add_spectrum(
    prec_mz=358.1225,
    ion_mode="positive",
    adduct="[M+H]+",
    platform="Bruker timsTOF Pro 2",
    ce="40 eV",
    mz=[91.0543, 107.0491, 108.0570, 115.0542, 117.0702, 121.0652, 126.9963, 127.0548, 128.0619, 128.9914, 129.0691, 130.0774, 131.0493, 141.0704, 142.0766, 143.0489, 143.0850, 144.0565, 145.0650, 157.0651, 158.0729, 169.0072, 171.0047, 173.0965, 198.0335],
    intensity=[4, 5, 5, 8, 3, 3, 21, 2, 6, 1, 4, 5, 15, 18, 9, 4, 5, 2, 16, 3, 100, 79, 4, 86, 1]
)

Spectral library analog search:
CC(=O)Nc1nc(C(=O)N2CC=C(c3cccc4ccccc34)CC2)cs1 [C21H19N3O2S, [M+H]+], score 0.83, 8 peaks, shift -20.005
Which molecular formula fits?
C18H19N3O3S
Which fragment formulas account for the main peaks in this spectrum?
173.0965 C12H13O+; 169.0072 C6H5N2O2S+; 145.0650 C10H9O+; 141.0704 C11H9+; 126.9963 C4H3N2OS+
Canonical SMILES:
COc1ccc(C2=CCN(C(=O)c3csc(NC(C)=O)n3)CC2)cc1
